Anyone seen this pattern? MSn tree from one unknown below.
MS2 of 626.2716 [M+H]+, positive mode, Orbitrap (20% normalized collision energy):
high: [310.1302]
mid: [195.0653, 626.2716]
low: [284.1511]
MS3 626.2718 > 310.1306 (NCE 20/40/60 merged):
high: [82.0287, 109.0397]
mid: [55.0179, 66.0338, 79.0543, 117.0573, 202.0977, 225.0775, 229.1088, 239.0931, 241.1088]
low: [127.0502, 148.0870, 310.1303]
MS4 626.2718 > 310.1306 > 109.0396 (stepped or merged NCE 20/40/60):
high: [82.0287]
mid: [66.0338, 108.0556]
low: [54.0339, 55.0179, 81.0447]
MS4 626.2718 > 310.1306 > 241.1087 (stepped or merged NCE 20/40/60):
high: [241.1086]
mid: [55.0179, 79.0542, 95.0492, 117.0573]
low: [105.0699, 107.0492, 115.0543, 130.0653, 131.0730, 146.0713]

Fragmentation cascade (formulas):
C33H36N7O6+ -(C17H20N2O4)-> C16H16N5O2+ -(C3H3NO)-> C13H13N4O+
1. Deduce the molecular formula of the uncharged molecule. C33H35N7O6
2. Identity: CHMFL-BMX-078
3. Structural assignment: C=CC(=O)Nc1cc(Nc2ncc(C(=O)Nc3cc(NC(=O)c4cc(OC)c(OC)c(OC)c4)ccc3C)c(NC)n2)ccc1C
